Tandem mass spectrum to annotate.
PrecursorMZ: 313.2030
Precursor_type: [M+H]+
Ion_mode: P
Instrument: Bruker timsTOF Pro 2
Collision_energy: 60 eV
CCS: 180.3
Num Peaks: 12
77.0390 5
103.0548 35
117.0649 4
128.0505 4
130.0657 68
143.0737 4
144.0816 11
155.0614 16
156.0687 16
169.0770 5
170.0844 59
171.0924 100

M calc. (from [M+H]+): 313.2030 - 1.0073 = 312.1957 Da
A 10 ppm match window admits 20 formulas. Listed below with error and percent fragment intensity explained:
C18H24N4O +2.3 ppm, 99%
C8H22F2N10O +3.6 ppm, 62%
C8H25FN10S -3.6 ppm, 24%
C10H28N6O3S +4.4 ppm, 52%
C11H21FN10 +7.2 ppm, 61%
Fragments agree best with C18H24N4O, which has 9 rings plus double bonds and a +2.3 ppm error.
Fragment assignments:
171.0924 C11H11N2+, loss of C7H14N2O
170.0844 C11H10N2+, loss of C7H15N2O
156.0687 C10H8N2+, loss of C8H17N2O
155.0614 C10H7N2+, loss of C8H18N2O
77.0390 C6H5+, loss of C12H20N4O; phenyl
Compound: Cn1ccnc1C(NC(=O)NC1CCCCC1)c1ccccc1; Formula: C18H24N4O
